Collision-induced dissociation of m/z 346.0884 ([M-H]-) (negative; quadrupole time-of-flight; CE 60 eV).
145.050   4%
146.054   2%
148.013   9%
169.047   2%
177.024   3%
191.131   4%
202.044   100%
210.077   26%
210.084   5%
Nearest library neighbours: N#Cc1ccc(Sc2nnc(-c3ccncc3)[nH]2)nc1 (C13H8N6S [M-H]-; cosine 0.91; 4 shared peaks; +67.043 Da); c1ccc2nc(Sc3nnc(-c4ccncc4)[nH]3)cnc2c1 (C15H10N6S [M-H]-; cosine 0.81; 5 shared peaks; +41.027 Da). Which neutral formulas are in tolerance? C17H13N7S (+1.0 ppm), C13H21N3O4S2 (-4.8 ppm), C9H11F6N7O (+7.9 ppm), C10H14FN7O6 (-9.5 ppm); 86 CHNOPSFCl formulas within 10 ppm. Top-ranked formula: C17H13N7S. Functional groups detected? pyridine; pyrimidine. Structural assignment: c1(Sc2cc(C)nc(-c3ccncc3)n2)nnc(-c2ccncc2)[nH]1.
